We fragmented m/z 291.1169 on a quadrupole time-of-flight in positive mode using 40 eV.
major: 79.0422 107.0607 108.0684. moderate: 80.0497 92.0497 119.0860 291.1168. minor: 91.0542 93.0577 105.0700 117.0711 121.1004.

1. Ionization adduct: [M+H]+
2. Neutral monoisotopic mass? 290.1089
3. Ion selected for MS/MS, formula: C15H19N2O2S+
4. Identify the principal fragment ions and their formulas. 108.0684 C6H8N2+, 107.0607 C6H7N2+, 79.0422 C5H5N+
5. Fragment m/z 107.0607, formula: C6H7N2+
6. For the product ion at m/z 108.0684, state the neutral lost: C9H11O2S
7. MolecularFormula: C15H18N2O2S
8. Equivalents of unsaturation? 8
9. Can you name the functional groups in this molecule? sulfonamide; benzene ring; pyridine
10. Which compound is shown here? 2,4,5-trimethyl-N-[(pyridin-3-yl)methyl]benzene-1-sulfonamide
11. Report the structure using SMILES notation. O=S(=O)(NCc1cccnc1)c1cc(C)c(C)cc1C
